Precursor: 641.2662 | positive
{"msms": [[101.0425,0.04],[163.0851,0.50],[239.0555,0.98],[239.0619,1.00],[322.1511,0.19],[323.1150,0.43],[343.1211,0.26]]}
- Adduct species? [2M+H]+
- What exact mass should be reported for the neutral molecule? 320.1307
- Write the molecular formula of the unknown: C15H20N4O2S
- Give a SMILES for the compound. Cc1cccc(S(=O)(=O)Nc2ncn(C3CCCCC3)n2)c1
- Instrument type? Bruker timsTOF Pro 2
- CE: 60 eV
- Collision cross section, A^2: 249.2
